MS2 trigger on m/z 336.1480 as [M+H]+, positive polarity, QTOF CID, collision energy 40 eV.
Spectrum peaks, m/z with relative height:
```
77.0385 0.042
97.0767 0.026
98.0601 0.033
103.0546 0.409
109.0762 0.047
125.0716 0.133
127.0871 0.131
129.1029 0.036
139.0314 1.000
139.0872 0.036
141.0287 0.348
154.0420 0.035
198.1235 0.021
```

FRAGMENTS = 154.0420 C8H9ClN+; 139.0872 C7H11N2O+; 139.0314 C8H8Cl+; 127.0871 C6H11N2O+; 125.0716 C6H9N2O+; 109.0762 C6H9N2+; 103.0546 C8H7+; 77.0385 C6H5+
FORMULA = C17H22ClN3O2
RDBE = 8
GROUPS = amide; benzene ring; pyrazole; aryl chloride
SMILES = Cc1nn(C)c(C)c1OCC(=O)N(C)C(C)c1ccc(Cl)cc1
